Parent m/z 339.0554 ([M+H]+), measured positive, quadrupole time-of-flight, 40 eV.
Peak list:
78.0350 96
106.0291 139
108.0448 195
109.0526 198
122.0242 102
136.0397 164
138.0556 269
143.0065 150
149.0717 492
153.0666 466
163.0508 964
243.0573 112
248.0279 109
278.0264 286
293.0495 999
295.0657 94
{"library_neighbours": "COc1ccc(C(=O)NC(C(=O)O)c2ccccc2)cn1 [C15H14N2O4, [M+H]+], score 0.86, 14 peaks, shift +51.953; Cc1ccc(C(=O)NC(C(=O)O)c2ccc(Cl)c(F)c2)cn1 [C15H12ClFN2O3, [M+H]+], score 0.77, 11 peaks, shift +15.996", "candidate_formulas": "C13H11FN4O4S (-1.1 ppm), C15H12ClFN2O4 (+3.4 ppm), C22H11O2P (-4.6 ppm), C15H14O7S (+6.2 ppm); 123 CHNOPSFCl formulas within 10 ppm", "formula": "C15H12ClFN2O4", "fragments": "293.0495 C14H11ClFN2O2+, 278.0264 C13H8ClFN2O2+, 143.0065 C7H5ClF+, 136.0397 C7H6NO2+, 108.0448 C6H6NO+", "rdbe": "10", "groups": "carboxylic acid, amide, methoxy, benzene ring, pyridine, aryl fluoride, aryl chloride", "smiles": "COc1ccc(C(=O)NC(C(=O)O)c2ccc(Cl)c(F)c2)cn1", "name": "2-(4-chloro-3-fluorophenyl)-2-[(6-methoxypyridin-3-yl)formamido]acetic acid"}
